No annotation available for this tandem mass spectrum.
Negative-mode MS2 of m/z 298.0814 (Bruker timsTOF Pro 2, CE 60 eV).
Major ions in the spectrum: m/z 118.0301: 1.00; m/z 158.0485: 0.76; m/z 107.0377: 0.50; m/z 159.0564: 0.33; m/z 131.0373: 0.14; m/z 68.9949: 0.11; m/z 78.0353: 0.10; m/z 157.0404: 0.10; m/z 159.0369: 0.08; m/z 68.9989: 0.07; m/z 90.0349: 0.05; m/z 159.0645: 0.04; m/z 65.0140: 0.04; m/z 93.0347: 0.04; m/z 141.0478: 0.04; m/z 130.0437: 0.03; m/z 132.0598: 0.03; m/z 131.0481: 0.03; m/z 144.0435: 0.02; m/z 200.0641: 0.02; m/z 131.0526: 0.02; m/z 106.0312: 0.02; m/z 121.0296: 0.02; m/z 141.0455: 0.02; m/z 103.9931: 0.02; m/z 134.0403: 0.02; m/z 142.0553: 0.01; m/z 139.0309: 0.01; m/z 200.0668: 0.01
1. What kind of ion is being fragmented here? [M-H]-
2. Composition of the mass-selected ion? C13H11F3N3O2-
3. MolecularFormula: C13H12F3N3O2
4. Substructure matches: amide; benzene ring; pyrazole; trifluoromethyl
5. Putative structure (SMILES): c1cc(-n2cccn2)ccc1OCC(=O)NCC(F)(F)F
6. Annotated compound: 2-[4-(1H-pyrazol-1-yl)phenoxy]-N-(2,2,2-trifluoroethyl)acetamide
